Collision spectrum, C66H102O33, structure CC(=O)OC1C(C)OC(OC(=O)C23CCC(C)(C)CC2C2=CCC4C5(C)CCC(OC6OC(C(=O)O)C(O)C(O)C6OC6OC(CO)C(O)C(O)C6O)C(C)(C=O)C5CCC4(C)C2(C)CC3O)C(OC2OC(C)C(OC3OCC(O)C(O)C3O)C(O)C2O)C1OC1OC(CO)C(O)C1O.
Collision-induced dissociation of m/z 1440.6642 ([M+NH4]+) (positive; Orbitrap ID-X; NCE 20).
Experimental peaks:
83.049=0.14
111.044=0.50
129.055=0.13
171.065=0.29
189.076=1.00
317.123=0.25
321.118=0.14
335.134=0.24
